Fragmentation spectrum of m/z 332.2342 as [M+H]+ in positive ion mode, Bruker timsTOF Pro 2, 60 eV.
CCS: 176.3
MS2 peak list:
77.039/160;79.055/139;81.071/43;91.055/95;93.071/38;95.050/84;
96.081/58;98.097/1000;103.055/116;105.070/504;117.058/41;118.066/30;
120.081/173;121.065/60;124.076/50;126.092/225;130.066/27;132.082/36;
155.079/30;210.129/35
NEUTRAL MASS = 331.2260
PRECURSOR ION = C19H30N3O2+
FRAGMENTS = 126.092 C7H12NO+, 120.081 C8H10N+, 105.070 C8H9+, 98.097 C6H12N+, 77.039 C6H5+
DIAGNOSTIC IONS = 91.055 = benzyl/tropylium, 77.039 = phenyl
FORMULA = C19H29N3O2
RDBE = 7
GROUPS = amide, lactam, tertiary amine, benzene ring
SMILES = CCN(C)Cc1cccc(CNC(=O)CN2CCCCCC2=O)c1
